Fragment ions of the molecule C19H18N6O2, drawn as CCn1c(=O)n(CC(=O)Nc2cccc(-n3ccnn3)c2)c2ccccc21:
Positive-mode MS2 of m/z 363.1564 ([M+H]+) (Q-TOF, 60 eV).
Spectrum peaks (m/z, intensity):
strong (>30%): 119.061
medium (5-30%): 92.050 147.056 147.093 175.088
weak (<5%): 132.069
Ion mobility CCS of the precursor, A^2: 197.6
